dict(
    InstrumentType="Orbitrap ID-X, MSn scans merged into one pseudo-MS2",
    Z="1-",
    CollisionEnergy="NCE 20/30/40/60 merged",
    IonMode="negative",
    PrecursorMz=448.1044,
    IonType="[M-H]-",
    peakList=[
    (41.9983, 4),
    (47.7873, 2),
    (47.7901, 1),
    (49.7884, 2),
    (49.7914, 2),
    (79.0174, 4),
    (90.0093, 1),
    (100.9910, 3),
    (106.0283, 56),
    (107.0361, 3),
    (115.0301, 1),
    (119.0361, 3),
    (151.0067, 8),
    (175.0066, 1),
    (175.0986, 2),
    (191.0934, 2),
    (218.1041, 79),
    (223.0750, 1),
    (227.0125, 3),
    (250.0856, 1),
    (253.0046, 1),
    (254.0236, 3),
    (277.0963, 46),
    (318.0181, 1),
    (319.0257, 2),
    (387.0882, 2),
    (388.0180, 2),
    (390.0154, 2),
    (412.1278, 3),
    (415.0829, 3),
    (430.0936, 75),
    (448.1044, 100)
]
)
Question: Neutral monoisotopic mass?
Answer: 449.1134
Question: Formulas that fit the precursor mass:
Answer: C27H22Cl2FN (+0.8 ppm), C20H30Cl2NO2PS (+1.1 ppm), C12H22F3N7O4S2 (-2.2 ppm), C12H19F4N7O5S (+2.7 ppm), C19H21Cl2N7O2 (-3.8 ppm); 138 CHNOPSFCl formulas within 5 ppm
Question: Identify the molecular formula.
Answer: C19H21Cl2N7O2
Question: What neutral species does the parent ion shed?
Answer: H2O (water) to 430.0936
Question: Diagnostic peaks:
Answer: 41.9983 = cyanate
Question: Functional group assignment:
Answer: amide; aniline nitrogen; benzene ring; pyrazole; pyrimidine; aryl chloride
Question: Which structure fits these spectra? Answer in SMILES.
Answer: O=C(CCCCCn1cc(Nc2ncc(Cl)c(Nc3ccc(Cl)cc3)n2)cn1)NO
Question: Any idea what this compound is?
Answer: JAK/HDAC-IN-1
